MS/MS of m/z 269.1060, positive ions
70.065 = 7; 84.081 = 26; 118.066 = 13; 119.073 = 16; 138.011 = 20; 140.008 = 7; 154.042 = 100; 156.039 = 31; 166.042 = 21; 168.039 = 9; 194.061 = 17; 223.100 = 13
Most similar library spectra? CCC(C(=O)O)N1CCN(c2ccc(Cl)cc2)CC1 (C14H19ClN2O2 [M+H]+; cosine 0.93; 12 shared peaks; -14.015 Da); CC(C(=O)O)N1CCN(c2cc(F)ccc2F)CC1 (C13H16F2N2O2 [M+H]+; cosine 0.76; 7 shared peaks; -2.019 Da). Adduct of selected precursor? [M+H]+. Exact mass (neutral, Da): 268.0979. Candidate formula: C13H17ClN2O2. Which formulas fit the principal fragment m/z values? 223.100 C12H16ClN2+; 166.042 C9H9ClN+; 154.042 C8H9ClN+; 138.011 C7H5ClN+; 119.073 C8H9N+; 118.066 C8H8N+; 84.081 C5H10N+; 70.065 C4H8N+. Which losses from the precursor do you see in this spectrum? CH2O2 (formic acid (or H2O + CO)) to 223.100. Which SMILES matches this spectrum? CC(C(=O)O)N1CCN(c2ccc(Cl)cc2)CC1. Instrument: Bruker timsTOF Pro 2. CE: 40 eV. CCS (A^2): 162.3.
